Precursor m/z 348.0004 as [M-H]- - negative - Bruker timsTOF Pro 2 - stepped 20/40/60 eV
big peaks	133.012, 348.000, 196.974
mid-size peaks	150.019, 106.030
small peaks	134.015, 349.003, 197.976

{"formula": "C15H11NO5S2", "smiles": "O=C(O)c1ccc(NS(=O)(=O)c2csc3ccccc23)c(O)c1", "name": "4-(1-benzothiophene-3-sulfonamido)-3-hydroxybenzoic acid"}
